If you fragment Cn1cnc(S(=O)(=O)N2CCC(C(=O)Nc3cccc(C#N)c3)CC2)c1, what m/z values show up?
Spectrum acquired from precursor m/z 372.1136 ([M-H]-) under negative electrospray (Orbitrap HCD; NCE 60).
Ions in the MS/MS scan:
63.9618 = 76, 77.9649 = 159, 81.0327 = 29, 81.0452 = 91, 117.0451 = 939, 145.0069 = 257, 160.0178 = 999
